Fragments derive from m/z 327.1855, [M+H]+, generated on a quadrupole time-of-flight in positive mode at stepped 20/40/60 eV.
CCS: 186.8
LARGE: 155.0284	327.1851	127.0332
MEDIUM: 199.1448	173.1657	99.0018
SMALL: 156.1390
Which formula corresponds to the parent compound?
C15H26N4O2S
In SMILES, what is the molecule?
CCNc1ncc(C(=O)NCC2CN(CC(C)C)CCO2)s1
State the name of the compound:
2-(ethylamino)-N-{[4-(2-methylpropyl)morpholin-2-yl]methyl}-1,3-thiazole-5-carboxamide
